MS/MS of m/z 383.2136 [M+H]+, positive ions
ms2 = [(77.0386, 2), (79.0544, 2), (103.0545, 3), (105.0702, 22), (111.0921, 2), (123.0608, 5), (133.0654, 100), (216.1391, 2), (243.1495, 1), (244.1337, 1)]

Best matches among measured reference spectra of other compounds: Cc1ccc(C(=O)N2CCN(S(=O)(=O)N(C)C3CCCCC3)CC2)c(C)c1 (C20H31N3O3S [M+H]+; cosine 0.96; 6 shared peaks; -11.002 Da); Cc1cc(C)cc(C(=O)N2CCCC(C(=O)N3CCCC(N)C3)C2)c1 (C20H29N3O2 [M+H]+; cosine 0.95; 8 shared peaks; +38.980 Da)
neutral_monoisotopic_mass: 382.2057
Formula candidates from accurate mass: C23H27FN2O2 (+1.7 ppm), C18H33F2O4P (-5.6 ppm), C16H32F2N4S2 (+7.0 ppm), C11H24F6N8 (+9.2 ppm), C17H34O7S (+9.9 ppm); 55 CHNOPSFCl formulas within 10 ppm
Formula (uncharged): C23H27FN2O2
Main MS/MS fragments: 123.0608 C8H8F+, 105.0702 C8H9+
Substructures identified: amide, benzene ring, piperidine, aryl fluoride
Candidate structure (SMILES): Cc1cc(C)cc(C(=O)N2CCCC(C(=O)NC(C)c3cccc(F)c3)C2)c1
Instrument: Bruker timsTOF Pro 2
CE: 40 eV
CCS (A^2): 202.3
